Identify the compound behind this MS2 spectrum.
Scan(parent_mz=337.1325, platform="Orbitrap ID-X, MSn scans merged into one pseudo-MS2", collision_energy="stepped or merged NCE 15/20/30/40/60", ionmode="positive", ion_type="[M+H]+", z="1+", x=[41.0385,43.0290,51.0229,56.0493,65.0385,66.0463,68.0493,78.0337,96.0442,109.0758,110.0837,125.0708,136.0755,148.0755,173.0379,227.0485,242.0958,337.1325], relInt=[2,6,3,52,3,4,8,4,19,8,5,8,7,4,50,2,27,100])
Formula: C15H20N4O3S
Smiles: Cc1nn(C)c(C)c1S(=O)(=O)N1CCC(Oc2ccccn2)C1
